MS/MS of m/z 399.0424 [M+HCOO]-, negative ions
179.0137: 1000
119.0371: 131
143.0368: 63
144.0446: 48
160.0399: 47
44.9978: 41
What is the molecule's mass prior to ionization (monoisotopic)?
354.0441
Candidate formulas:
C15H15ClN2O4S (+0.3 ppm), C15H21Cl2FS2 (-1.1 ppm), C10H16Cl2N6O2S (+2.7 ppm), C9H10F3N6O4P (-3.2 ppm); 77 CHNOPSFCl formulas within 5 ppm
So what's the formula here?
C15H15ClN2O4S
Functional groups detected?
lactam, sulfonamide, benzene ring, furan, aryl chloride
Compound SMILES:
CN(Cc1ccco1)S(=O)(=O)c1cc2c(cc1Cl)CCC(=O)N2
Instrument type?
Orbitrap ID-X
Which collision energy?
NCE 60%
